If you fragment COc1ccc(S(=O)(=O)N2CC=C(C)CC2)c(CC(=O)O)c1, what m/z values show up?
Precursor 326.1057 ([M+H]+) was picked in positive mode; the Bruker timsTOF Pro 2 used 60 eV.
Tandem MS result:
201.022(125) <C8H9O4S+>
155.016(999) <C7H7O2S+>
139.022(577) <C7H7OS+>
137.060(242) <C8H9O2+>
135.045(92) <C8H7O2+>
127.022(164) <C6H7OS+>
123.998(273) <C6H4OS+>
123.044(77) <C7H7O2+>
121.065(143) <C8H9O+>
116.050(77)
109.065(506) <C7H9O+>
107.049(88) <C7H7O+>
105.034(168) <C7H5O+>
96.003(191)
95.049(294)
94.042(309)
91.055(109) <C7H7+>
81.071(315) <C6H9+>
79.055(532) <C6H7+>
77.039(694) <C6H5+>
CCS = 167.7
